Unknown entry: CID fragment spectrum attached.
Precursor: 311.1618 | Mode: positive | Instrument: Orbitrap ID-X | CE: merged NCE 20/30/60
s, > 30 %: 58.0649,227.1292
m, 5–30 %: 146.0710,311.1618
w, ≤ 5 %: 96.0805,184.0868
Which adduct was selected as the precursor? [M+H]+
Formula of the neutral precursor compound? C16H18N6O
Substructures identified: tertiary amine, aniline nitrogen, nitrile, pyridine, pyrrolidine
Structure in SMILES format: Cc1nnc(CN2CC3CN(c4ccc(C#N)cn4)CC3C2)o1
